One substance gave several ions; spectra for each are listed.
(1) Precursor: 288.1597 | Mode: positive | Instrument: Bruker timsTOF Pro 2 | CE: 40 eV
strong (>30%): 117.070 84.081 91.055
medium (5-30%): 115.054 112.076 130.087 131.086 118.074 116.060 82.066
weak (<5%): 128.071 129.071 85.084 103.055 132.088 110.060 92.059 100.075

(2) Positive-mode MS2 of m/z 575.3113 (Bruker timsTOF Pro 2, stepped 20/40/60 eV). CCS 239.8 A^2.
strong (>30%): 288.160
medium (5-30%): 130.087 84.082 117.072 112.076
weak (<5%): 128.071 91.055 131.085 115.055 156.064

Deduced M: 287.1524 from 288.1597 as [M+H]+; 287.1520 from 575.3113 as [2M+H]+.
1. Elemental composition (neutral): C17H21NO3
2. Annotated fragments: from the [2M+H]+ precursor, 288.160 C17H22NO3+, 130.087 C6H12NO2+, 117.072 C9H9+, 112.076 C6H10NO+, 84.082 C5H10N+
3. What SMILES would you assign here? CC1(C(=O)O)CCN(C(=O)CCC=Cc2ccccc2)C1
